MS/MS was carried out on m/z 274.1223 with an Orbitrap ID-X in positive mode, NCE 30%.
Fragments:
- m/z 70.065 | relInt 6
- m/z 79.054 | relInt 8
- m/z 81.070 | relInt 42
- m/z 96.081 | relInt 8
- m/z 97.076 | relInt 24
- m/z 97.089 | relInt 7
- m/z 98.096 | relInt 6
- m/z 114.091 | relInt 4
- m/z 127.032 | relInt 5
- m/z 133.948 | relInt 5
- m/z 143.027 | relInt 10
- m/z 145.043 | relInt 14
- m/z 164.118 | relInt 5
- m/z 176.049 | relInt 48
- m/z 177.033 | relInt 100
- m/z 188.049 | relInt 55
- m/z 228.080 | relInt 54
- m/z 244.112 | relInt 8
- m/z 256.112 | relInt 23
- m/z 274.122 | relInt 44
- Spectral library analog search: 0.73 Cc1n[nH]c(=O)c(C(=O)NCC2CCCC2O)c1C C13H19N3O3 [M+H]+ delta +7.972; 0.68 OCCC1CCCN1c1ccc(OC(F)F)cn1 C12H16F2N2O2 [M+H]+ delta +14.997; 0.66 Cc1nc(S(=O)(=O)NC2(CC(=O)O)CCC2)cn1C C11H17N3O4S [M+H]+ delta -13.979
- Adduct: [M+H]+
- Mass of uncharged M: 273.1147
- What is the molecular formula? C11H19N3O3S
- Any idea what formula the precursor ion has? C11H20N3O3S+
- Peak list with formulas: 228.080 C9H14N3O2S+, 188.049 C6H10N3O2S+, 176.049 C5H10N3O2S+
- To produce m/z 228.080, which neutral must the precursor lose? C2H6O
- Compute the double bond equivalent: 4
- Top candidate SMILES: n1c(S(=O)(=O)N2CCCC2CCO)cn(C)c1C
